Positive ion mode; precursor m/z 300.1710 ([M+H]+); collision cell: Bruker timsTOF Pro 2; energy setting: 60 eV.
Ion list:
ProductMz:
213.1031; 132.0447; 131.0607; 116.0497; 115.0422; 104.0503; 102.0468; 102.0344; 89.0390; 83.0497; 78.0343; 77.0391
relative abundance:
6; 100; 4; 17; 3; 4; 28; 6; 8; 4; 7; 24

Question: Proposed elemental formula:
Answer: C17H21N3O2
Question: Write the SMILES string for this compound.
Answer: CC=C(C)c1nc(-c2cccc(CN3CCOCC3)c2)no1
Question: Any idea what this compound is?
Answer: 4-({3-[5-(but-2-en-2-yl)-1,2,4-oxadiazol-3-yl]phenyl}methyl)morpholine
